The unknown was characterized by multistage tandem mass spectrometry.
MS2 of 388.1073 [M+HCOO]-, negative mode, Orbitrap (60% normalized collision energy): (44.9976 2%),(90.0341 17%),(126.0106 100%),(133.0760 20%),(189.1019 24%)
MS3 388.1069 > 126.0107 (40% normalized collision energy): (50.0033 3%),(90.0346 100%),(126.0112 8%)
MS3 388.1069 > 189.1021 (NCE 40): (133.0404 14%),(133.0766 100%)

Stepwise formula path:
C19H19ClN3O4- -(C13H14N2O4)-> C6H5ClN-
C19H19ClN3O4- -(C8H6ClNO3)-> C11H13N2O-
formula	C18H18ClN3O2
smiles	c1(N2CCCCC2=O)cccc(NC(=O)Nc2ccccc2Cl)c1
